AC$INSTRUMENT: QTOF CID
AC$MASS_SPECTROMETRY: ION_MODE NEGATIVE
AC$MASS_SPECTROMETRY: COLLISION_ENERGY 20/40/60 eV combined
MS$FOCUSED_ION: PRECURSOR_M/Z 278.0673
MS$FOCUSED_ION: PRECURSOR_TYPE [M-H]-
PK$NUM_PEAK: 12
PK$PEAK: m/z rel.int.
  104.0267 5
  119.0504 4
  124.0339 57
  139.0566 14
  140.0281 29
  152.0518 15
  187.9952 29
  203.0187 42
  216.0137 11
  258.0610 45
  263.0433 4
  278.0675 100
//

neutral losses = CH3 (a methyl radical) to 263.0433, FH (hydrogen fluoride) to 258.0610
formula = C11H15F2NO3S
smiles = COc1ccc(S(=O)(=O)NCCCF)c(C)c1F
